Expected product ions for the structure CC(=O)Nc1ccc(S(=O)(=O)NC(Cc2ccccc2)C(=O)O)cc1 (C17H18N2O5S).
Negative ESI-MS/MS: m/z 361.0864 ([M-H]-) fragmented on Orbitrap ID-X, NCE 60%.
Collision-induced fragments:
mz,intensity,formula
41.0027,5,C2HO-
77.9647,6,NO2S-
92.0498,12,C6H6N-
134.0601,100,C8H8NO-
149.0708,7,
150.0549,6,
198.0216,7,C8H8NO3S-
213.0324,9,C8H9N2O3S-
